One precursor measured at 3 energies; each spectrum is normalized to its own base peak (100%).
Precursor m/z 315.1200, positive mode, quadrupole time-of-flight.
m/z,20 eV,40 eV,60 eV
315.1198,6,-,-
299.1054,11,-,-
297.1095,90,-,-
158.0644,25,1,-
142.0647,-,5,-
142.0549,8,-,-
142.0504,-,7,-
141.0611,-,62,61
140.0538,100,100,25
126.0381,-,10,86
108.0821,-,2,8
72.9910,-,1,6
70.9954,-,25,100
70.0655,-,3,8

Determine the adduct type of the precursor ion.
[M+H]+
For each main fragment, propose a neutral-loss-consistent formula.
297.1095 C14H21N2OS2+; 158.0644 C7H12NOS+; 141.0611 C7H11NS+; 140.0538 C7H10NS+; 126.0381 C6H8NS+
Which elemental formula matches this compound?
C14H22N2O2S2
Putative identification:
N-cyclopentyl-2-{[2-(propan-2-yl)-1,3-thiazol-4-yl]methanesulfinyl}acetamide
Resolved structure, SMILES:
CC(C)c1nc(CS(=O)CC(=O)NC2CCCC2)cs1
